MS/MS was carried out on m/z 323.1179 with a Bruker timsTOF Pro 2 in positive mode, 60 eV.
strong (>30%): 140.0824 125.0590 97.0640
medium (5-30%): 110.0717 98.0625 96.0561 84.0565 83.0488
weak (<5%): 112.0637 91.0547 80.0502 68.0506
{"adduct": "[M+H]+", "formula": "C14H18N4O3S", "smiles": "COC1(c2cnnn2C)CN(S(=O)(=O)c2cccc(C)c2)C1"}
